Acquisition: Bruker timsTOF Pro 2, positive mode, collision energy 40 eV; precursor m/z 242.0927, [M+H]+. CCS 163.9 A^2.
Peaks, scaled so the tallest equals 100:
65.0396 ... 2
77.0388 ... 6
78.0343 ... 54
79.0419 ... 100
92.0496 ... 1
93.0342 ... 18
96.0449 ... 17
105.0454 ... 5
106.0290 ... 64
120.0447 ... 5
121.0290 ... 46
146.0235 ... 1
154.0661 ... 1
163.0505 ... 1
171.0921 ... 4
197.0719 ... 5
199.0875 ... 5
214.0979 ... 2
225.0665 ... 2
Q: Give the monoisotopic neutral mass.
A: 241.0851
Q: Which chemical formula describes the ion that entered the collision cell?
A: C13H12N3O2+
Q: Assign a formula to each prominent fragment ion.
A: 106.0290 C6H4NO+, 79.0419 C5H5N+, 78.0343 C5H4N+
Q: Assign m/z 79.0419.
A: C5H5N+
Q: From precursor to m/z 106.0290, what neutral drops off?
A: C7H8N2O
Q: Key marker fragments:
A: 77.0388 = phenyl
Q: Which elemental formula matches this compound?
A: C13H11N3O2
Q: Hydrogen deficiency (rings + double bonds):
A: 10
Q: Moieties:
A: amide; benzene ring; pyridine
Q: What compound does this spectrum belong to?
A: N-(4-carbamoylphenyl)pyridine-4-carboxamide
Q: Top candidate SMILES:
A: NC(=O)c1ccc(NC(=O)c2ccncc2)cc1
